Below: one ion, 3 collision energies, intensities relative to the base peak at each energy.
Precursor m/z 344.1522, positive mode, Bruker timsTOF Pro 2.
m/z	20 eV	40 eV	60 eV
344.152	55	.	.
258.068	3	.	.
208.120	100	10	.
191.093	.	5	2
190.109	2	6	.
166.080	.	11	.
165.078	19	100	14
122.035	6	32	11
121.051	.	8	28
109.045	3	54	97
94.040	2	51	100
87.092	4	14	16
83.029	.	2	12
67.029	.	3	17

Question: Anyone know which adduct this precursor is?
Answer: [M+H]+
Question: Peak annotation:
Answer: 122.035 C5H4N3O+, 121.051 C5H5N4+, 109.045 C7H6F+, 94.040 C4H4N3+, 87.092 C4H11N2+
Question: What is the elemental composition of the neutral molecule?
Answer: C17H18FN5O2
Question: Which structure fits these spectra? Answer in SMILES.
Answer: Nc1nccnc1C(=O)N1CCN(C(=O)Cc2ccc(F)cc2)CC1
